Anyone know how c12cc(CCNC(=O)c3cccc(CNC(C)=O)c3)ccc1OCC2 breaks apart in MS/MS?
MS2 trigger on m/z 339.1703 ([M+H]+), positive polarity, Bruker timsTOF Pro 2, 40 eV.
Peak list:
176.071[100%] "C10H10NO2+"; 147.081[78%] "C10H11O+"; 146.073[4%] "C10H10O+"; 134.061[23%] "C8H8NO+"; 132.058[3%] "C9H8O+"; 129.071[2%] "C10H9+"; 128.063[3%] "C10H8+"; 119.086[10%] "C9H11+"; 119.050[5%] "C8H7O+"; 117.071[3%] "C9H9+"; 107.050[7%] "C7H7O+"; 106.066[44%] "C7H8N+"; 91.055[9%] "C7H7+"; 79.055[3%] "C6H7+"; 77.039[3%] "C6H5+"
